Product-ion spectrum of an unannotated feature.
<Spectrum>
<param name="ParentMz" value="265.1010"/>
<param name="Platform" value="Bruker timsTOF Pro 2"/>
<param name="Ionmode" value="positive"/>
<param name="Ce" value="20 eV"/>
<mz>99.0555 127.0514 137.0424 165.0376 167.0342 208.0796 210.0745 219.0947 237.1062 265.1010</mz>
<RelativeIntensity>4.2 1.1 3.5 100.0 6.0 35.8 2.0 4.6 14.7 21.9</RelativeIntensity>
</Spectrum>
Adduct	[M+H]+
Formula	C13H16N2O2S
Groups	amide; lactam; thioether; benzene ring; piperazine
Smiles	CSc1ccc(C)c(C(=O)N2CCNC(=O)C2)c1
